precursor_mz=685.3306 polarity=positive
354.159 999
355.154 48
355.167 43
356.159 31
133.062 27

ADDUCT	[2M+Na]+
NEUTRAL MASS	331.1696
FORMULA	C18H22FN3O2
FRAGMENTS	354.159 C18H22FN3NaO2+
SMILES	CC(C)(C)n1cc(C(=O)NC2CCCOc3ccc(F)cc32)cn1
INSTRUMENT	Bruker timsTOF Pro 2
COLLISION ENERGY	60 eV
CCS	262.9
